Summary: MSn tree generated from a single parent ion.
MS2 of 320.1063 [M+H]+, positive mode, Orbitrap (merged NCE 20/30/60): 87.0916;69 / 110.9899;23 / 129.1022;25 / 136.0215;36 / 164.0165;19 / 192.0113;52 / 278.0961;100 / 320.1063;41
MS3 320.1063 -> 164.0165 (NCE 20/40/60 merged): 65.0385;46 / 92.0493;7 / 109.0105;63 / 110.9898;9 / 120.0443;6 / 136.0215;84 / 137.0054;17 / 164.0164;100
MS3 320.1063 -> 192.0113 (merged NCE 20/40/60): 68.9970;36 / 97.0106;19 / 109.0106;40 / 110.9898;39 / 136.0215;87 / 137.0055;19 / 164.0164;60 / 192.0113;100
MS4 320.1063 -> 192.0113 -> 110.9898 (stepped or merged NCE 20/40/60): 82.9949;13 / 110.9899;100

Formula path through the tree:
C15H18N3O3S+ -(C7H12N2O2)-> C8H6NOS+
C15H18N3O3S+ -(C6H12N2O)-> C9H6NO2S+
1. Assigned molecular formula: C15H17N3O3S
2. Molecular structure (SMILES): CC(=O)N1CCN(C(=O)Cc2cc(-c3cccs3)on2)CC1
